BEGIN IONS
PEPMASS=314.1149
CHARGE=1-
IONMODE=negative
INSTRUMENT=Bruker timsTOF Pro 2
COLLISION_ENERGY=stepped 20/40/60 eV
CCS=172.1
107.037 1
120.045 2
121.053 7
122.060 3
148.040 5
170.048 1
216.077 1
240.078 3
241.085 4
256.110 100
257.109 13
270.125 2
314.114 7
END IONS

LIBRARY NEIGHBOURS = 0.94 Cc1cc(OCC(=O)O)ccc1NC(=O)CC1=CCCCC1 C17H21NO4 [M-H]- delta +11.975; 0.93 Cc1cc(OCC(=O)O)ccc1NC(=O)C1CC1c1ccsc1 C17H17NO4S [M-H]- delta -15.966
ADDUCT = [M-H]-
FORMULA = C16H17N3O4
PRECURSOR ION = C16H16N3O4-
FRAGMENTS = 256.110 C14H14N3O2-; 148.040 C8H6NO2-; 121.053 C7H7NO-
RDBE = 10
SMILES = Cc1cc(OCC(=O)O)ccc1NC(=O)c1cnn(C2CC2)c1
NAME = 2-[4-(1-cyclopropyl-1H-pyrazole-4-amido)-3-methylphenoxy]acetic acid
